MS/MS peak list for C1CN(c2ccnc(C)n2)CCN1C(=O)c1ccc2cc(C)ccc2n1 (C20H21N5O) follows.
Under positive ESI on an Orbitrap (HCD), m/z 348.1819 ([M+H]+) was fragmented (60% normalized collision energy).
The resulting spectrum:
'93.045': 3
'109.076': 2
'115.054': 5
'136.087': 10
'142.065': 51
'160.076': 100
'169.076': 4
'181.089': 3
'182.096': 6
'209.107': 10
'213.102': 3
'239.118': 2
